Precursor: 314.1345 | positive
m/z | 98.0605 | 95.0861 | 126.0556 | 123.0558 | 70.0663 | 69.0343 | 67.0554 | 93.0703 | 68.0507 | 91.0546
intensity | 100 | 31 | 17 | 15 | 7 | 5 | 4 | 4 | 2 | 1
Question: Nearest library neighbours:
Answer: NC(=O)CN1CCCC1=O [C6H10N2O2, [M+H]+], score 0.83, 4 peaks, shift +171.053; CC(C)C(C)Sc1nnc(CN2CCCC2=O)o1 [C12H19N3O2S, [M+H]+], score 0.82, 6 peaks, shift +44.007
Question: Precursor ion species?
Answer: [M+H]+
Question: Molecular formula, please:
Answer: C14H20FN3O2S
Question: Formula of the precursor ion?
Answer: C14H21FN3O2S+
Question: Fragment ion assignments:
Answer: 123.0558 C6H7N2O+; 98.0605 C5H8NO+; 95.0861 C7H11+
Question: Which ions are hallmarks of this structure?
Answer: 70.0663 = pyrrolinium (proline/pyrrolidine immonium)
Question: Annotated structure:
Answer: O=C1CCCN1Cc1nnc(SCC2(F)CCCCC2)o1
Question: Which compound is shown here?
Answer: 1-[(5-{[(1-fluorocyclohexyl)methyl]sulfanyl}-1,3,4-oxadiazol-2-yl)methyl]pyrrolidin-2-one
Question: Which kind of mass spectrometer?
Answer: Bruker timsTOF Pro 2
Question: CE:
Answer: 40 eV
Question: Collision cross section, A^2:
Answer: 173.7
